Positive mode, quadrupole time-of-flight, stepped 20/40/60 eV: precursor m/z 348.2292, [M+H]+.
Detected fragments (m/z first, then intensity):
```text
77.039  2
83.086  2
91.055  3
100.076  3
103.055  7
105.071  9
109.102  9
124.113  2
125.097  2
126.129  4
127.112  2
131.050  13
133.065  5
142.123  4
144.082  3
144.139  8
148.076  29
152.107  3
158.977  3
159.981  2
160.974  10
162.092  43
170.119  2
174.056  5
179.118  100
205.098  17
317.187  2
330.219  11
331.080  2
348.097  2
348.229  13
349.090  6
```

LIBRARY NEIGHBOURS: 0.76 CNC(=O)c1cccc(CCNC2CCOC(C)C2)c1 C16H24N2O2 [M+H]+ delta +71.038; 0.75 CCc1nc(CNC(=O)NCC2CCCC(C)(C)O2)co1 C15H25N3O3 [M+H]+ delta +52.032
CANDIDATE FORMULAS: C16H30FN3O4 (-0.3 ppm), C19H29N3O3 (+3.0 ppm), C24H29NO (-8.6 ppm), C16H31ClFN5 (-9.4 ppm); 19 CHNOPSFCl formulas within 10 ppm
FORMULA: C19H29N3O3
FRAGMENTS: 205.098 C11H13N2O2+; 179.118 C10H15N2O+; 162.092 C10H12NO+; 148.076 C9H10NO+; 131.050 C9H7O+
RDBE: 7
GROUPS: amide; urea; benzene ring
SMILES: CNC(=O)c1cccc(CCNC(=O)NCC2CC(C)OC(C)C2)c1
